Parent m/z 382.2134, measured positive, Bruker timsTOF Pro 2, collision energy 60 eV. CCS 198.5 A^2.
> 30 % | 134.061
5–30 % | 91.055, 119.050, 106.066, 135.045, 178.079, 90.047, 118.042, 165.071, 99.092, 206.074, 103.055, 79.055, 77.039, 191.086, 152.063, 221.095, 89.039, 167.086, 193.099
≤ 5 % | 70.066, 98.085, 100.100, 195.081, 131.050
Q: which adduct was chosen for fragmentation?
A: [M+H]+
Q: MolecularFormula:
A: C22H27N3O3
Q: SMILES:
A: CN1CCN(Cc2cccc(C(=O)NC(C)(C(=O)O)c3ccccc3)c2)CC1
Q: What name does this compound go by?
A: 2-({3-[(4-methylpiperazin-1-yl)methyl]phenyl}formamido)-2-phenylpropanoic acid
